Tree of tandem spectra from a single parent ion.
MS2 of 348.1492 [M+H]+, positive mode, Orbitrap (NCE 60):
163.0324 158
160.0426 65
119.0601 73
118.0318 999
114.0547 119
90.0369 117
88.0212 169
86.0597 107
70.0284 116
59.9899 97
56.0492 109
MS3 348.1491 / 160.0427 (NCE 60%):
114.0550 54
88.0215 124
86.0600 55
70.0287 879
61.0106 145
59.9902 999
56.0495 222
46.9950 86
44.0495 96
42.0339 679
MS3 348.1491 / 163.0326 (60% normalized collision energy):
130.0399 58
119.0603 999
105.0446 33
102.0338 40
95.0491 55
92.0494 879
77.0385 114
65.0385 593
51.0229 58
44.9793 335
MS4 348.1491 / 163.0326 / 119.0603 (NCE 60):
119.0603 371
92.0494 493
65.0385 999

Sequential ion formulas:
C16H22N5O2S+, minus C10H12N4 gives C6H10NO2S+
{"formula": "C16H21N5O2S", "smiles": "CC(C)c1ccc(-n2nnnc2SCC(=O)N2CCOCC2)cc1"}
